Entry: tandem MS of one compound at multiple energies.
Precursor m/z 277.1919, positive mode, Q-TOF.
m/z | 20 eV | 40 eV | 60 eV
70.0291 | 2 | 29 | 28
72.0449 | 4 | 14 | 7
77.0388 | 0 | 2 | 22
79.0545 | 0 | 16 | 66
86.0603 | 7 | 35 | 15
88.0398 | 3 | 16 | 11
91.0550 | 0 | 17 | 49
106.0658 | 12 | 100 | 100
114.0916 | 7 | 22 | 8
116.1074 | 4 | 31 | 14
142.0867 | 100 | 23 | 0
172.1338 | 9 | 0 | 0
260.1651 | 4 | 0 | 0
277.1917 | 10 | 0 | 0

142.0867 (C7H12NO2+) rules the low-energy spectrum, and 106.0658 (C7H8N+) rules the high-energy one.
Adduct: [M+H]+
Fragments: 142.0867 C7H12NO2+, 116.1074 C6H14NO+, 114.0916 C6H12NO+, 106.0658 C7H8N+, 91.0550 C7H7+, 88.0398 C3H6NO2+, 86.0603 C4H8NO+, 79.0545 C6H7+
Formula: C16H24N2O2
Smiles: CC1OCCN(C(=O)C(C)C(N)c2ccccc2)C1C
